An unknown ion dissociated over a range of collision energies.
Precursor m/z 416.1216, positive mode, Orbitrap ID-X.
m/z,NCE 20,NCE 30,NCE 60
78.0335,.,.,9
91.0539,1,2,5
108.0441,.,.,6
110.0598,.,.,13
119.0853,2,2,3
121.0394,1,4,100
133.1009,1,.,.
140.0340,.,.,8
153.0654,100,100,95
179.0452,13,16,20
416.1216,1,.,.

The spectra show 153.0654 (C7H9N2O2+) as the strongest signal at low energy, with 121.0394 (C6H5N2O+) taking its place at high energy.
1. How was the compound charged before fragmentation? [M+H]+
2. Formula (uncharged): C21H16F3N3O3
3. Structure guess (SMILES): c1(C(=O)NC(=O)Nc2ccc(-c3ccccc3)c(C(F)(F)F)c2)cnccc1OC
4. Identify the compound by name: S1P1 Agonist III
